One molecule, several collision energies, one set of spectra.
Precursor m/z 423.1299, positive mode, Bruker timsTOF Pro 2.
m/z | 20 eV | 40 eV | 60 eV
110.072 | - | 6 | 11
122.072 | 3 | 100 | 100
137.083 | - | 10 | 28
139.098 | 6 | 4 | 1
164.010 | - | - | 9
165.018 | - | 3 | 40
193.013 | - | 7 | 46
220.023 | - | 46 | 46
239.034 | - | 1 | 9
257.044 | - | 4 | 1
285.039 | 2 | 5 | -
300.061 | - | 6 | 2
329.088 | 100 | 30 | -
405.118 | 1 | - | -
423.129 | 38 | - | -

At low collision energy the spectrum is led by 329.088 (C16H14FN4OS+); at high energy, 122.072 (C6H8N3+) takes over.
Adduct: [M+H]+
Formula: C22H19FN4O2S
Smiles: c12nnc(CNC(=O)c3sc4cccc(F)c4c3COc3ccccc3)n1CCC2
